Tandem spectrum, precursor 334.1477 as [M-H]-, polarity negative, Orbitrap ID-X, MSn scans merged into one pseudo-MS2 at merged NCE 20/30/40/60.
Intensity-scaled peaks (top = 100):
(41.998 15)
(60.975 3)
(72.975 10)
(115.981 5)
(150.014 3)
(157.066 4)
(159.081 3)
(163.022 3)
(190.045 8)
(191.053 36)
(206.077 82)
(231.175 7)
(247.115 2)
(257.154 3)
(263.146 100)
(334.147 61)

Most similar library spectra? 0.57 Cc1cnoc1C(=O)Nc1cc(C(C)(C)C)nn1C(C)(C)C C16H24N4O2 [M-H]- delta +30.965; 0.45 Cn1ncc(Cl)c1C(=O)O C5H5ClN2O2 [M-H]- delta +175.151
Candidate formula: C18H25NO3S
Fragment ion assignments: 263.146 C16H23OS-; 206.077 C12H14OS-; 41.998 CNO-
Which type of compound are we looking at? Benzene and substituted derivatives / Phenylpropanes
Structure, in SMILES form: CC(C)(C)c1cc(CC2SC(=O)NC2=O)cc(C(C)(C)C)c1O
